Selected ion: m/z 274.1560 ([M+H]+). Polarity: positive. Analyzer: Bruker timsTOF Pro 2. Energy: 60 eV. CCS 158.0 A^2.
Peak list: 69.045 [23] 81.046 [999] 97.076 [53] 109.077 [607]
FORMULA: C15H19N3O2
SMILES: n1(CC)ccnc1CNCC1COc2ccccc2O1
